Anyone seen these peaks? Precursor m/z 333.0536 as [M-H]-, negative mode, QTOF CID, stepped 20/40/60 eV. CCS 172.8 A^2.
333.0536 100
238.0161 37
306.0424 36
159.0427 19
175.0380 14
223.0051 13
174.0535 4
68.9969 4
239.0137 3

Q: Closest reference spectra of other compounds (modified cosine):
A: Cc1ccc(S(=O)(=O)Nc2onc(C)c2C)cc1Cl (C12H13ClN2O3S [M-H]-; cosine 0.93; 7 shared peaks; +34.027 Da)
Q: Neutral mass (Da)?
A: 334.0599
Q: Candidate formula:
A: C13H13F3N2O3S
Q: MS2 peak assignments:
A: 238.0161 C8H7F3NO2S-, 223.0051 C8H6F3O2S-, 159.0427 C8H6F3-, 68.9969 CF3-
Q: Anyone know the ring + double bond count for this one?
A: 7
Q: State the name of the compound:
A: N-(3,4-dimethyl-1,2-oxazol-5-yl)-4-(2,2,2-trifluoroethyl)benzene-1-sulfonamide
Q: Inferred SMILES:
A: Cc1noc(NS(=O)(=O)c2ccc(CC(F)(F)F)cc2)c1C
